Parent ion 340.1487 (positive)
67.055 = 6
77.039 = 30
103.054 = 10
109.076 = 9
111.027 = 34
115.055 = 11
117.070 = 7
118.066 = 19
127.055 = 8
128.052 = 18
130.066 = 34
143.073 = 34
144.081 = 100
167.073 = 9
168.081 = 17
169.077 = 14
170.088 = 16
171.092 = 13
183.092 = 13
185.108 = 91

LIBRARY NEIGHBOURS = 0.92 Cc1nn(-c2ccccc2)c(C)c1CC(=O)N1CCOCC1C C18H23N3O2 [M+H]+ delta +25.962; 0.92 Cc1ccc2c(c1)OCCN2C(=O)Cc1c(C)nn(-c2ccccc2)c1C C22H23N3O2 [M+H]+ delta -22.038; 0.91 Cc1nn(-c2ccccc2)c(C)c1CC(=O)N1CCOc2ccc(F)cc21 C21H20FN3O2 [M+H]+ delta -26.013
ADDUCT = [M+H]+
FORMULA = C19H21N3OS
SMILES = Cc1nn(-c2ccccc2)c(C)c1CC(=O)NCCc1cccs1
NAME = 2-(3,5-dimethyl-1-phenyl-1H-pyrazol-4-yl)-N-[2-(thiophen-2-yl)ethyl]acetamide
INSTRUMENT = Bruker timsTOF Pro 2
COLLISION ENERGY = 60 eV
CCS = 185.8
